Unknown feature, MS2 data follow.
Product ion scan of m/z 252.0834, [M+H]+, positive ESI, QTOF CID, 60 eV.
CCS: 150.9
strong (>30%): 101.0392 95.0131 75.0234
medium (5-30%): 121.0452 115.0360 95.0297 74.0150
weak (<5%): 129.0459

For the [M+H]+ case the neutral comes to 252.0834 - 1.0073 = 251.0761 Da.
How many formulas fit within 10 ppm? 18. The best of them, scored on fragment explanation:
C13H11F2NO2 +1.3 ppm, 98%
C6H11F2N7S -1.4 ppm, 85%
C8H9N7O3 -2.2 ppm, 92%
C16H10FNO +5.9 ppm, 81%
C6H8F3N7O +7.5 ppm, 100%
Fragment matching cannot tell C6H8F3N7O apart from C13H11F2NO2; the correct formula is C13H11F2NO2 (+1.3 ppm, RDBE 8).
Annotated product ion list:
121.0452 C8H6F+, loss of C5H6FNO2
115.0360 C6H5F2+, loss of C7H7NO2
95.0131 C5H3O2+, loss of C8H9F2N
75.0234 C6H3+, loss of C7H9F2NO2
74.0150 C6H2+, loss of C7H10F2NO2
Cleaved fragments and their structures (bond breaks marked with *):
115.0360 *c1ccc(F)cc1F
95.0131 *C(=O)c1ccco1
Assigned: N-[1-(2,4-difluorophenyl)ethyl]furan-2-carboxamide / C13H11F2NO2 / CC(NC(=O)c1ccco1)c1ccc(F)cc1F
